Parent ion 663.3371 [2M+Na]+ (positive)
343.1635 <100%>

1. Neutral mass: 320.1736
2. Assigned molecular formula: C17H24N2O4
3. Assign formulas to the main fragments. 343.1635 C17H24N2NaO4+
4. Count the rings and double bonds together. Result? 7
5. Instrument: Bruker timsTOF Pro 2
6. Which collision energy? 20 eV
7. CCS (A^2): 251.6
